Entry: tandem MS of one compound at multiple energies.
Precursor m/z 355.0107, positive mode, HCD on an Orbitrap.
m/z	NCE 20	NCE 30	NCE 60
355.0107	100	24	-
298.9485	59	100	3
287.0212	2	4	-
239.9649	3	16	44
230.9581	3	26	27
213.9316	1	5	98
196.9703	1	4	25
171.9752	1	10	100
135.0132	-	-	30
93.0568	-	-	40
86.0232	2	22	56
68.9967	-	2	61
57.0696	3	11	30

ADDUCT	[M+H]+
FRAGMENTS	298.9485 C10H8BrN2O2S+, 57.0696 C4H9+
FORMULA	C14H15BrN2O2S
SMILES	CC(C)CSc1nc(O)cc(=O)n1-c1ccc(Br)cc1
